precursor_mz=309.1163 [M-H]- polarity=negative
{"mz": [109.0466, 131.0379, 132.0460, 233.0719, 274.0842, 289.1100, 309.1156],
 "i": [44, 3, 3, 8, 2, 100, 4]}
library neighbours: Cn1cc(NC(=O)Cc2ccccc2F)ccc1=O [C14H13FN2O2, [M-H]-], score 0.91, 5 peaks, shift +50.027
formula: C17H15FN4O
fragments: 289.1100 C17H13N4O-, 132.0460 C8H6NO-, 109.0466 C7H6F-
smiles: Cn1cnnc1-c1cccc(NC(=O)Cc2ccccc2F)c1
name: 2-(2-fluorophenyl)-N-[3-(4-methyl-4H-1,2,4-triazol-3-yl)phenyl]acetamide
instrument: Bruker timsTOF Pro 2
collision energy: stepped 20/40/60 eV
ccs: 176.8
